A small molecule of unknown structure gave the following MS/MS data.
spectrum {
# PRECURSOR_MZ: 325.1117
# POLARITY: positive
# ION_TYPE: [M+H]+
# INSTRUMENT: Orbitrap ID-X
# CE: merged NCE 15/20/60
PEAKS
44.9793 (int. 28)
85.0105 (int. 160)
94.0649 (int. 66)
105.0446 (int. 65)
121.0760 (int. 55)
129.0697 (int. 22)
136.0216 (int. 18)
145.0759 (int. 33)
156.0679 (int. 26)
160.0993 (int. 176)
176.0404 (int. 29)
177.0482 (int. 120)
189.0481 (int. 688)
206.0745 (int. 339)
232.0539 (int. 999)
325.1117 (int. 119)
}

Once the [M+H]+ adduct is accounted for, M = 325.1117 - 1.0073 = 324.1044 Da.
30 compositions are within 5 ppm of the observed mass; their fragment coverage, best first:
C17H16N4OS -0.2 ppm, 100%
C14H17FN4O2S -3.7 ppm, 100%
C9H18ClFN8S -1.1 ppm, 95%
Tie-break: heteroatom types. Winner C17H16N4OS (-0.2 ppm, RDBE 12); runner-up C14H17FN4O2S needs more element kinds.
How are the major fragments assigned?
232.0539 C11H10N3OS+, loss of C6H7N
206.0745 C10H12N3S+, loss of C7H5NO
189.0481 C10H9N2S+, loss of C7H8N2O
177.0482 C9H9N2S+, loss of C8H8N2O
94.0649 C6H8N+, loss of C11H9N3OS
Product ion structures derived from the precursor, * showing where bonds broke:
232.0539 *C(=O)NCCc1csc(-c2ccccn2)n1
206.0745 *NCCc1csc(-c2ccccn2)n1
189.0481 *CCc1csc(-c2ccccn2)n1
177.0482 *Cc1csc(-c2ccccn2)n1
Record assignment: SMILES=O=C(NCCc1csc(-c2ccccn2)n1)Nc1ccccc1; formula=C17H16N4OS
